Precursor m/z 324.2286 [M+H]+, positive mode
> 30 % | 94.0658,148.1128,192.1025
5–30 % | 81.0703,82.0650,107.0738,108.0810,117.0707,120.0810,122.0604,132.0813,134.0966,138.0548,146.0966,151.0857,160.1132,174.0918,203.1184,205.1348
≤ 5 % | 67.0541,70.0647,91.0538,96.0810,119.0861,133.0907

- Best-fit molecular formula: C17H29N3O3
- Main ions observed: 192.1025 C11H14NO2+; 148.1128 C10H14N+; 94.0658 C6H8N+
- SMILES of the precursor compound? CCOCC(O)CN1CCCCC1c1ccc(C(=O)NC)n1C
- MS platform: Bruker timsTOF Pro 2
- CE: 40 eV
- CCS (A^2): 177.6
